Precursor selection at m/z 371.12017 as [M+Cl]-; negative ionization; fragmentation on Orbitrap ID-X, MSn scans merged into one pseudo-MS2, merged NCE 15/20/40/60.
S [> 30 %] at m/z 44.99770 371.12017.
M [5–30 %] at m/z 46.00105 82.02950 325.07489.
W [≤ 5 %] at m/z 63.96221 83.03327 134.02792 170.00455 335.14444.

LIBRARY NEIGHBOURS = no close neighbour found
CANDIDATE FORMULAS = C17H24N2O3S (0.0 ppm), C25H20O (-1.9 ppm), C20H20F4 (+1.9 ppm), C12H25ClN6OS (+2.6 ppm), C11H25N6O2PS (+3.1 ppm); 24 CHNOPSFCl formulas within 5 ppm
FORMULA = C17H24N2O3S
SMILES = O=C(NC(c1ccccc1)C1CCCC1)N1CCS(=O)(=O)CC1
